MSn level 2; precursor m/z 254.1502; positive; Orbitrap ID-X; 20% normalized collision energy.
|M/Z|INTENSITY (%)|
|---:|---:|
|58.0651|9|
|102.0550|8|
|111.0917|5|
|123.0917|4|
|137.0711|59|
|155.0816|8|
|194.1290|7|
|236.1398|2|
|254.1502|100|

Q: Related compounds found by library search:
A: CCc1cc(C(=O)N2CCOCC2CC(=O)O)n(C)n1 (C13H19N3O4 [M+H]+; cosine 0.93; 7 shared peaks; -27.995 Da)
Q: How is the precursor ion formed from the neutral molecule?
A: [M+H]+
Q: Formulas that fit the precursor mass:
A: C12H19N3O3 (+1.1 ppm), C10H21F2N3S (+2.0 ppm), C9H20FN3O4 (-3.4 ppm), C7H20ClN7O (+4.5 ppm)
Q: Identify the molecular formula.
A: C12H19N3O3
Q: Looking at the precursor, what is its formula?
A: C12H20N3O3+
Q: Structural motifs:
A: carboxylic acid, amide, pyrazole
Q: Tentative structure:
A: CCc1cc(C(=O)N(CC)CCC(=O)O)n(C)n1
